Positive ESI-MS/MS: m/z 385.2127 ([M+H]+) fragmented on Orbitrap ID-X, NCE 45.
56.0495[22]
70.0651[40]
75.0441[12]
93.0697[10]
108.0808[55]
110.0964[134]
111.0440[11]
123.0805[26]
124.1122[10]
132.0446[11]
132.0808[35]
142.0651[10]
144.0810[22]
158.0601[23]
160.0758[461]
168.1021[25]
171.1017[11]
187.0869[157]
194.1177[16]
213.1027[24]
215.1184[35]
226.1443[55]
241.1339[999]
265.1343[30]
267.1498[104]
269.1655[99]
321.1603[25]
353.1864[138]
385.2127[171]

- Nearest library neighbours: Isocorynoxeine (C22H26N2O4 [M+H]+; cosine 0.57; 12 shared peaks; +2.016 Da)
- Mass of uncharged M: 384.2049
- Which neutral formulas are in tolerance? C22H34ClFS (+0.1 ppm), C22H28N2O4 (+1.3 ppm), C25H27F3 (-2.8 ppm), C19H35ClF2OS (-2.9 ppm), C16H30F2N2O6 (-4.6 ppm); 31 CHNOPSFCl formulas within 5 ppm
- State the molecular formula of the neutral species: C22H28N2O4
- Do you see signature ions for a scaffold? 70.0651 = pyrrolinium (proline/pyrrolidine immonium)
- Which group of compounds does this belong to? Organoheterocyclic compounds > Indolizidines
- Structural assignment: CCC1CN2CCC3(C(=O)Nc4ccccc43)C2CC1C(=COC)C(=O)OC
